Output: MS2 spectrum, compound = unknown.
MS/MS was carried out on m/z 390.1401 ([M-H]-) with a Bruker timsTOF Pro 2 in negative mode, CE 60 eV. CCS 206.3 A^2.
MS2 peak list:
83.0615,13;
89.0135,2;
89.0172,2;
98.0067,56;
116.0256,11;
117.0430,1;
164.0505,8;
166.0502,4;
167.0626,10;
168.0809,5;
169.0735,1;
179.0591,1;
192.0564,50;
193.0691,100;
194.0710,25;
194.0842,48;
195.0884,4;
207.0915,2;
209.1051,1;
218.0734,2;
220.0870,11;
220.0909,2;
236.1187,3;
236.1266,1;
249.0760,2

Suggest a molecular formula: C21H21N5OS
Predicted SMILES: Cc1csc(CNC(=O)c2cc(-c3ccccc3)nc3c2cnn3C(C)C)n1
Compound: N-[(4-methyl-1,3-thiazol-2-yl)methyl]-6-phenyl-1-(propan-2-yl)-1H-pyrazolo[3,4-b]pyridine-4-carboxamide
